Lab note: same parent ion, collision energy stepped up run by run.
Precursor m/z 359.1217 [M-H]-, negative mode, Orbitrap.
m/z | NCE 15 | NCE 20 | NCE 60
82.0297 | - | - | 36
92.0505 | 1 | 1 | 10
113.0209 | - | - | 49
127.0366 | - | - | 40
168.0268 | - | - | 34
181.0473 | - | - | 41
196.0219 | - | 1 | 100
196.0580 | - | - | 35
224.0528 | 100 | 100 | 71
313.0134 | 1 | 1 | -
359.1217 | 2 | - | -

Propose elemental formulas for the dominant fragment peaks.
224.0528 C11H8F2NO2-, 196.0580 C10H8F2NO-, 181.0473 C10H7F2O-, 168.0268 C8H4F2NO-, 127.0366 C7H5F2-, 113.0209 C6H3F2-, 92.0505 C6H6N-, 82.0297 C4H4NO-
Molecular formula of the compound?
C19H18F2N2O3
Q: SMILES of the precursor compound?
COc1ccc(N2CC(C(=O)NCc3cc(F)cc(F)c3)CC2=O)cc1
